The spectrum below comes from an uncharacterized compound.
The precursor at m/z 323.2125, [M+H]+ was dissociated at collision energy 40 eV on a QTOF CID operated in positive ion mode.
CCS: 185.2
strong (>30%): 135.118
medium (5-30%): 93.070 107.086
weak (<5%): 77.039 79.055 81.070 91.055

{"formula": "C21H26N2O", "name": "N-(adamantan-1-yl)-3-(1H-indol-1-yl)propanamide", "smiles": "O=C(CCn1ccc2ccccc21)NC12CC3CC(CC(C3)C1)C2"}
